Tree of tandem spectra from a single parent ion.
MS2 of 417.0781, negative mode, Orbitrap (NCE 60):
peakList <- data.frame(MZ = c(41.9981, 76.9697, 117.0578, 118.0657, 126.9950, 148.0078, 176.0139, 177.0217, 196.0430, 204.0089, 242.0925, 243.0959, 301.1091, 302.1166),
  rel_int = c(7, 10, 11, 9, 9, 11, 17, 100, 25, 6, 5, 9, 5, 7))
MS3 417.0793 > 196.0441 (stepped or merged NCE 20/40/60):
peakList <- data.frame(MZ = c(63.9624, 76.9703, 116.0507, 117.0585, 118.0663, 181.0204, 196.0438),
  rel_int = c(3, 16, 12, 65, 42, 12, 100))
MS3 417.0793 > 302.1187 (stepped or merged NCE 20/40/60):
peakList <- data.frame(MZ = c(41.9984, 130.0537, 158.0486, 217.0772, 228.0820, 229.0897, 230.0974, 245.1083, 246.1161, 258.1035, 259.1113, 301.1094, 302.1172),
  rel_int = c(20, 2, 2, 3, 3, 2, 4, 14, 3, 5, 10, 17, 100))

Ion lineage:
C19H18ClN4O3S- -(C10H8ClN3O)-> C9H10NO2S-
C19H18ClN4O3S- -(CH4ClO2S)-> C18H14N4O-
Q: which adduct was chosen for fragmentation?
[M-H]-
Which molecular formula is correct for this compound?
C19H19ClN4O3S
Inferred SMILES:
CC(NC(=O)c1cn[nH]c1-c1ccc(Cl)cc1)c1cccc(NS(C)(=O)=O)c1
